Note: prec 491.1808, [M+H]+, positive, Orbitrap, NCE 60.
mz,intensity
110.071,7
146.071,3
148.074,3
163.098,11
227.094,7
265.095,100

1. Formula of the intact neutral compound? C23H22F4N6O2
2. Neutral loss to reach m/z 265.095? C9H11FN4O2
3. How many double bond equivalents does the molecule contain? 14
4. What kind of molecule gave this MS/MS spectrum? Bipyridines and oligopyridines
5. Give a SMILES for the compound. C1(C(C)F)COC(=O)N1c1ccnc(NC(C)c2cc(C)c(-c3ccnc(C(F)(F)F)c3)cn2)n1
